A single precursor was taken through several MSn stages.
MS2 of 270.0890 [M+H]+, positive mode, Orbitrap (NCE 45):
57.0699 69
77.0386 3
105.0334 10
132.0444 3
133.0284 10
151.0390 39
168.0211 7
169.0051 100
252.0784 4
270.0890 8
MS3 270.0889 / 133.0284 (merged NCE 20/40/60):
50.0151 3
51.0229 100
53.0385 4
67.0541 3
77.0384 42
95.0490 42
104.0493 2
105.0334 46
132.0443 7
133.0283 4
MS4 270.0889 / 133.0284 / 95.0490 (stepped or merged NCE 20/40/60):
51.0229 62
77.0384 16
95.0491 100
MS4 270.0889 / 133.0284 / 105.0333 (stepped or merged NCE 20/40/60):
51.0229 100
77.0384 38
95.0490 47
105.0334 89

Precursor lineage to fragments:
C13H17ClNO3+, minus C5H12ClNO gives C8H5O2+, minus CO gives C7H5O+
FORMULA: C13H16ClNO3
SMILES: CC(C)(C)C(=O)NCc1ccc(Cl)c(C(=O)O)c1
